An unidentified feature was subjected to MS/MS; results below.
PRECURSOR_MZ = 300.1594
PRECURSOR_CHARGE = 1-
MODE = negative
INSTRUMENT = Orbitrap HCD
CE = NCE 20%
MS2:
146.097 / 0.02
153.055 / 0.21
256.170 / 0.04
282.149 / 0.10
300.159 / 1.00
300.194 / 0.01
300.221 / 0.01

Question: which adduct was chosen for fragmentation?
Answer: [M-H]-
Question: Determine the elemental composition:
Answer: C18H23NO3
Question: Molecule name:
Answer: 2-(5,6,7,8-tetrahydronaphthalen-2-ylcarbamoyl)cyclohexanecarboxylic acid
Question: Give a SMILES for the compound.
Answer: O=C(O)C1CCCCC1C(=O)Nc1ccc2c(c1)CCCC2
